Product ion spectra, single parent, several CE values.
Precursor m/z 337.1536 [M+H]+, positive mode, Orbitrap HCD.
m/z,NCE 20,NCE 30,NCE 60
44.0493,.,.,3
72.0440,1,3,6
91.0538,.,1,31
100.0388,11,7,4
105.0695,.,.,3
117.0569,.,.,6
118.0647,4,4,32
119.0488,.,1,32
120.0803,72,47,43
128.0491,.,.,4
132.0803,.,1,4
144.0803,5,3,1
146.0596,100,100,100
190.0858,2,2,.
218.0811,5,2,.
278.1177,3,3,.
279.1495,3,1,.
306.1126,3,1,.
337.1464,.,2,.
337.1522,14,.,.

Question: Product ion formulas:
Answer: 146.0596 C9H8NO+, 120.0803 C8H10N+, 119.0488 C8H7O+, 118.0647 C8H8N+, 100.0388 C4H6NO2+, 91.0538 C7H7+
Question: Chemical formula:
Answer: C20H20N2O3
Question: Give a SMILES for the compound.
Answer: c1cccc2c1CN(C(=O)C1OCC(=O)N(C)C1c1ccccc1)C2
